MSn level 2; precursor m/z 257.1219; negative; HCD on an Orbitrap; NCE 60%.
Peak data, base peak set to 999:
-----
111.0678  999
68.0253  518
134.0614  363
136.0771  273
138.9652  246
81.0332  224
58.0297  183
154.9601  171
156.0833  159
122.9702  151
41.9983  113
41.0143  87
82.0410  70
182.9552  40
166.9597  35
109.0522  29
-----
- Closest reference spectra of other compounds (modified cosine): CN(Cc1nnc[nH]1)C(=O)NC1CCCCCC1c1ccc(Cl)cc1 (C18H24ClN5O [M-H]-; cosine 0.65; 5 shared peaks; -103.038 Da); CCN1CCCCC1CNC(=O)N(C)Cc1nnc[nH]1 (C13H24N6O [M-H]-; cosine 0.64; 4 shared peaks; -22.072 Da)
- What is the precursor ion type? [M-H]-
- what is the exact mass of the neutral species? 258.1292
- Formula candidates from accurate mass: C11H16F2N4O (-0.2 ppm), C13H22O3S (+0.8 ppm), C13H20ClFN2 (-2.8 ppm), C14H15FN4 (+4.3 ppm), C8H17F3N4O2 (-4.6 ppm)
- Proposed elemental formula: C11H16F2N4O
- Formula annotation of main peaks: 134.0614 C8H8NO-, 111.0678 C4H7N4-, 68.0253 C2H2N3-
- Write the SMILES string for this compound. CN(Cc1ncn[nH]1)C(=O)C1CCC(F)(F)CC1
